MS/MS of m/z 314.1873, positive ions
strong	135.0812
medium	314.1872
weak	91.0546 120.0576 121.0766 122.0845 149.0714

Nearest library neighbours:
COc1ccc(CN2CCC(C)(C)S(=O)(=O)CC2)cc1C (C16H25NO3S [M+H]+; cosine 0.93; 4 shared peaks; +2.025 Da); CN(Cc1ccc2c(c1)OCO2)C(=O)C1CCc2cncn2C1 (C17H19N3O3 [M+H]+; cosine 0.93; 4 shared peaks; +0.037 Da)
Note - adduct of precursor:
[M+H]+
Possible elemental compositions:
C15H24FN3O3 (-0.5 ppm), C16H28NO3P (-2.1 ppm), C17H28ClNO2 (-2.7 ppm), C18H23N3O2 (+3.2 ppm), C15H27N3O2S (-7.6 ppm); 26 CHNOPSFCl formulas within 10 ppm
Which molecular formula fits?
C18H23N3O2
Do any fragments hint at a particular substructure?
91.0546 = benzyl/tropylium
DBE:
9
Predicted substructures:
amide, methoxy, benzene ring, imidazole
Translate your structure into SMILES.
COc1ccc(CN(C)C(=O)C2CCc3cncn3C2)cc1C
MS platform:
Bruker timsTOF Pro 2
CE:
40 eV
Collision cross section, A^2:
180.8
